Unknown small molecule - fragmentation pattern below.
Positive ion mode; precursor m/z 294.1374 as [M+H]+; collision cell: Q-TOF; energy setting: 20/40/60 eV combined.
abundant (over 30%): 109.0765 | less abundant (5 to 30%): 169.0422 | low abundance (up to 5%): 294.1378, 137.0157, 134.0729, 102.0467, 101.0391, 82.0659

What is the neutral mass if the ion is [M+H]+? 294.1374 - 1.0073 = 293.1301 Da.
formula_candidates=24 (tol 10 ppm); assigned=C15H20ClN3O; error=+2.2 ppm; rdbe=7
Interpretation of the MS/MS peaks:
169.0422 C9H10ClO+, loss of C6H11N3
137.0157 C8H6Cl+, loss of C7H15N3O
109.0765 C6H9N2+, loss of C9H12ClNO
Explained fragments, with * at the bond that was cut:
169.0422 *C(COC)c1ccc(Cl)cc1
137.0157 *CC(*)c1ccc(Cl)cc1
109.0765 *Cc1nn(C)cc1C
Correct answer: Cc1cn(C)nc1CNC(COC)c1ccc(Cl)cc1 with formula C15H20ClN3O
